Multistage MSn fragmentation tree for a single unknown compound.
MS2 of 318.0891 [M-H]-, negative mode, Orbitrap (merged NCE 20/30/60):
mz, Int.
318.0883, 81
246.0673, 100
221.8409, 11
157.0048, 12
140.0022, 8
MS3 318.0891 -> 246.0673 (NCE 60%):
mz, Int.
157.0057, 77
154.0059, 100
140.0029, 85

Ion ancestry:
C17H17ClNO3- -(C3H4O2)-> C14H13ClNO-
Formula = C17H18ClNO3
Smiles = CCOc1ccc(CNCc2ccc(C(=O)O)cc2)cc1Cl
